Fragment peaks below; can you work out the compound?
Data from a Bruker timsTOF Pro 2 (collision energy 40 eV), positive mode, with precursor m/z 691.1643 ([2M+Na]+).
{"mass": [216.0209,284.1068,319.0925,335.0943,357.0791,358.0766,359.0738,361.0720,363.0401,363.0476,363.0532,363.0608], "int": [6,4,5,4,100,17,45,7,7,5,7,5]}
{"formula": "C17H16ClFN2O2", "smiles": "C1(CO)CC(F)CN1C(=O)c1cncc(-c2ccc(Cl)cc2)c1"}
